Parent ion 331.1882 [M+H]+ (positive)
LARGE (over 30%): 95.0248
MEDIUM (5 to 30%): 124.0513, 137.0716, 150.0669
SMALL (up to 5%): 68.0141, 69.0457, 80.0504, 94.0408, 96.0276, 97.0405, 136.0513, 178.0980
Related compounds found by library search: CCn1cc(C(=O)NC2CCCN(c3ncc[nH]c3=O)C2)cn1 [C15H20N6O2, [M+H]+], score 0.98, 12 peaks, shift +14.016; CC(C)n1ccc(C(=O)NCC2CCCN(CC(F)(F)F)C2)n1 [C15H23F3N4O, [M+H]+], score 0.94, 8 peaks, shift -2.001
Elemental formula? C16H22N6O2
Structure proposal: CCCn1cc(C(=O)NC2CCCN(c3ncc[nH]c3=O)C2)cn1
Give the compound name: N-[1-(3-oxo-3,4-dihydropyrazin-2-yl)piperidin-3-yl]-1-propyl-1H-pyrazole-4-carboxamide
Which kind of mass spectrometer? Bruker timsTOF Pro 2
CE: 60 eV
CCS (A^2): 184.0
